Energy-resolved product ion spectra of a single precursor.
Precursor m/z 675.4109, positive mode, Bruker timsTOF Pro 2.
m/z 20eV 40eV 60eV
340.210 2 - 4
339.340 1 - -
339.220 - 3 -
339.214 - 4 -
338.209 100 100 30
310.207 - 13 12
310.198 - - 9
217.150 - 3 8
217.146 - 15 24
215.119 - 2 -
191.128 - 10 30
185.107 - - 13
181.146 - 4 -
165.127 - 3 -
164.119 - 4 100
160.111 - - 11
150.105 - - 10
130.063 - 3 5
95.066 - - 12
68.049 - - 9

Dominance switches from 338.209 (C18H24N7+) to 164.119 (C9H14N3+) across the collision energy range.
Question: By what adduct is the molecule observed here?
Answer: [2M+H]+
Question: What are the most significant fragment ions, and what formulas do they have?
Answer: 338.209 C18H24N7+, 217.146 C12H17N4+, 191.128 C10H15N4+, 164.119 C9H14N3+
Question: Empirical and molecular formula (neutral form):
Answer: C18H23N7
Question: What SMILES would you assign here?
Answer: CC(C)c1nc2n(n1)CC(NCc1cn(-c3ccccc3)nn1)CC2
